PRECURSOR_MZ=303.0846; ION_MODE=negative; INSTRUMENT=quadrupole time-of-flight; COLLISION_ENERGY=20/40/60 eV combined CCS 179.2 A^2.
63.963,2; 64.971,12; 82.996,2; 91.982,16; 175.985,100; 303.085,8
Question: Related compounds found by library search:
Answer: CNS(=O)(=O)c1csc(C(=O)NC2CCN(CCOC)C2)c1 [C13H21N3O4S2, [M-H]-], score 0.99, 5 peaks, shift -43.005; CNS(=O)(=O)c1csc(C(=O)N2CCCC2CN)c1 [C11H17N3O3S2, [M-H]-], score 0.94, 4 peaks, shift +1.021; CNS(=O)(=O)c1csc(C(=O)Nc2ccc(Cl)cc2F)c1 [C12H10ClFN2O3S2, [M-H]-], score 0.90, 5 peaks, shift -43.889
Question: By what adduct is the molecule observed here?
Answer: [M-H]-
Question: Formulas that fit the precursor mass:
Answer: C12H20N2O3S2 (+1.1 ppm), C13H8N10 (-4.8 ppm), C20H13FO2 (+6.3 ppm); 58 CHNOPSFCl formulas within 10 ppm
Question: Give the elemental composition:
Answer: C12H20N2O3S2
Question: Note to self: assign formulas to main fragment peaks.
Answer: 175.985 C5H6NO2S2-; 91.982 CH2NO2S-; 64.971 HO2S-
Question: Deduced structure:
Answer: CNS(=O)(=O)c1csc(C(=O)NC(C)C(C)(C)C)c1
